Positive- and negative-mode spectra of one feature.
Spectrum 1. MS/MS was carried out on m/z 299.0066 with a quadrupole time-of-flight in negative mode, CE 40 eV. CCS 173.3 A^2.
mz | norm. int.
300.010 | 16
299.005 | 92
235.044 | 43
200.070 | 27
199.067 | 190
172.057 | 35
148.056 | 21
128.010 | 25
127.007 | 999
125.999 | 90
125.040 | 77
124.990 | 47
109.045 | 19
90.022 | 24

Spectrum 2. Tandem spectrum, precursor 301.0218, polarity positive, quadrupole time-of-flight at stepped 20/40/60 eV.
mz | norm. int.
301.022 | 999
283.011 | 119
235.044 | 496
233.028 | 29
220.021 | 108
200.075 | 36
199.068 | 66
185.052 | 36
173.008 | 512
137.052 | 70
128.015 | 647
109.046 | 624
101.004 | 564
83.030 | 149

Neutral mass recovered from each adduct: 300.0139 from 299.0066 as [M-H]-; 300.0145 from 301.0218 as [M+H]+.
Question: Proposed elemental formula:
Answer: C12H10ClFN2O2S
Question: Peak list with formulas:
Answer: from the [M+H]+ precursor, 283.011 C12H9ClFN2OS+; 173.008 C7H6FO2S+; 109.046 C7H6F+
Question: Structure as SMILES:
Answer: Cc1cc(S(=O)(=O)Nc2ccc(Cl)cn2)ccc1F
